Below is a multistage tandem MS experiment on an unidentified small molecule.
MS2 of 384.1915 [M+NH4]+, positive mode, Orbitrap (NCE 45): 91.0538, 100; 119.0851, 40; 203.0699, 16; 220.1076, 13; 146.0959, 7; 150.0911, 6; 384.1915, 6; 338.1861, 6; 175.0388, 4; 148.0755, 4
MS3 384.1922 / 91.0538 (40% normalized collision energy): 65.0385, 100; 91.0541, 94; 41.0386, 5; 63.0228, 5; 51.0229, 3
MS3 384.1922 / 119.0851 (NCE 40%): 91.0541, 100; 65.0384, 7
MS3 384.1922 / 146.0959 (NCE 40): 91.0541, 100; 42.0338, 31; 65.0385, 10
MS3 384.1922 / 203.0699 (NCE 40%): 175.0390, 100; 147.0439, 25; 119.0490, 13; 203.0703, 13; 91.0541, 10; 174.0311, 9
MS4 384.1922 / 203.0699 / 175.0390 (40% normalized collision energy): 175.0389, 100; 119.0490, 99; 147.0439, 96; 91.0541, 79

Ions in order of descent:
C21H26N3O4+, minus C14H19N3O4 gives C7H7+
C21H26N3O4+, minus C12H15N3O4 gives C9H11+
C21H26N3O4+, minus C9H15N3O gives C12H11O3+, minus C2H4 gives C10H7O3+
{"formula": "C21H22N2O4", "smiles": "CCOc1ccc2oc(C)c(C(=O)Nc3ccc(N(C)C(C)=O)cc3)c2c1", "name": "5-ETHOXY-2-METHYL-N-[4-(N-METHYLACETAMIDO)PHENYL]-1-BENZOFURAN-3-CARBOXAMIDE"}
